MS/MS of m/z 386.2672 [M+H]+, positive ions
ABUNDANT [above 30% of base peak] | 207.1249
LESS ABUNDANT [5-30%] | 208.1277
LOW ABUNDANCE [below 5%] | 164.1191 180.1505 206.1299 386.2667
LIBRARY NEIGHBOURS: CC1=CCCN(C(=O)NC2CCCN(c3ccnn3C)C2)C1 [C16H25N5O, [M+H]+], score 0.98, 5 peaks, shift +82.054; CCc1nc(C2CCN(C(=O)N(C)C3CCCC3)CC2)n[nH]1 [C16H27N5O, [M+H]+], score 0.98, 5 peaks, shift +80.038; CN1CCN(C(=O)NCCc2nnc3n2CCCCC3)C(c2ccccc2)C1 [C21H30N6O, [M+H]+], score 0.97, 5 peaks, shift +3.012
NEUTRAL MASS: 385.2590
FORMULA: C20H31N7O
FRAGMENTS: 207.1249 C10H15N4O+, 206.1299 C11H16N3O+, 180.1505 C10H18N3+, 164.1191 C9H14N3+
SMILES: CCn1nccc1C1CCN(C(=O)NC2CCc3nnc(C(C)C)n3C2)CC1
INSTRUMENT: Bruker timsTOF Pro 2
COLLISION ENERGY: 40 eV
CCS: 200.5
